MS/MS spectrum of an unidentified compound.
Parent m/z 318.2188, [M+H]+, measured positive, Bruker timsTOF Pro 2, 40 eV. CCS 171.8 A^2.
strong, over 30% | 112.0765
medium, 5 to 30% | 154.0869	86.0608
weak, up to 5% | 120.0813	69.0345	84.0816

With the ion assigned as [M+H]+, the free molecule has mass 318.2188 - 1.0073 = 317.2115.
Mass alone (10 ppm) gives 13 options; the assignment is C18H27N3O2, error +3.8 ppm, RDBE 7.
Interpretation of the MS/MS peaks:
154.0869 C8H12NO2+, loss of C10H16N2
120.0813 C8H10N+, loss of C10H18N2O2
112.0765 C6H10NO+, loss of C12H18N2O
86.0608 C4H8NO+, loss of C14H20N2O
Everything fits N-{4-[2-(dimethylamino)ethyl]phenyl}-3-(2-oxopyrrolidin-1-yl)butanamide, C18H27N3O2, SMILES CC(CC(=O)Nc1ccc(CCN(C)C)cc1)N1CCCC1=O.
Remember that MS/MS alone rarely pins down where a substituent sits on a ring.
